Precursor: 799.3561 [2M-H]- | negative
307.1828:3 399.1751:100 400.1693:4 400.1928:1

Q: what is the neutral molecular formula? C22H28N2O3S
Identify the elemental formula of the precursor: C44H55N4O6S2-
Major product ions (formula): 307.1828 C20H23N2O-
Connectivity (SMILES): c1cc(C(=O)Nc2c(C(C)C)cccc2C(C)C)ccc1N1CCCS1(=O)=O
Which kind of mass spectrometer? Bruker timsTOF Pro 2
Energy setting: 20 eV
CCS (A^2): 289.5
